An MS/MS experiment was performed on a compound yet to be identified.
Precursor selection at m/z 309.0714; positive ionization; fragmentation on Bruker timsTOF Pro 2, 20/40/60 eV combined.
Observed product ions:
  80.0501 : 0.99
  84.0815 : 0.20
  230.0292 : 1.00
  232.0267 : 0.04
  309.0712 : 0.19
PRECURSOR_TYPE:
[M+H]+
Monoisotopic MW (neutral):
308.0637
Looking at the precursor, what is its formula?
C13H18BrN4+
Which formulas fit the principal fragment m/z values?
230.0292 C8H13BrN3+; 84.0815 C5H10N+; 80.0501 C5H6N+
State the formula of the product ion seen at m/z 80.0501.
C5H6N+
Neutral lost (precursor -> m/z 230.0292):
C5H5N
Motif-indicating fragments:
84.0815 = tetrahydropyridinium (piperidine type)
Which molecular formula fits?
C13H17BrN4
What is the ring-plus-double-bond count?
7
Substructures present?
tertiary amine, piperidine, pyrazole, aryl bromide
What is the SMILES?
Brc1cnn(C2CCN(Cc3cc[nH]c3)CC2)c1
